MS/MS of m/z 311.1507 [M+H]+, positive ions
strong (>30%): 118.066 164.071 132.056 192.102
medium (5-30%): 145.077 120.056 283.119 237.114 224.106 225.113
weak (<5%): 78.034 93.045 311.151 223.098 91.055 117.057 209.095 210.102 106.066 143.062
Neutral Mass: 310.1430
Formula: C17H18N4O2
Smiles: CCOC(=O)CNc1ccc(Cc2nnc3ccccn23)cc1
Instrument: Bruker timsTOF Pro 2
Collision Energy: 40 eV
Ccs: 180.9
